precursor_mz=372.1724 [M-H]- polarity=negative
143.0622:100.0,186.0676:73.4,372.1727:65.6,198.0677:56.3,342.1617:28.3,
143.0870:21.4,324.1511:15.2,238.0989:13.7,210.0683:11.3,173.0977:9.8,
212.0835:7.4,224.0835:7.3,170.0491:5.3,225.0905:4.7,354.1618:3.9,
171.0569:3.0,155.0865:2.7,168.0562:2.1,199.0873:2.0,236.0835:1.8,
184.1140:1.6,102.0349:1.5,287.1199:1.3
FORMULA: C23H23N3O2
SMILES: O=C(c1cc(-c2ccccc2)[nH]n1)N1CC(c2ccccc2)C2COCCC21
NAME: 5-phenyl-3-{3-phenyl-octahydropyrano[4,3-b]pyrrole-1-carbonyl}-1H-pyrazole
INSTRUMENT: Bruker timsTOF Pro 2
COLLISION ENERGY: 40 eV
CCS: 201.8
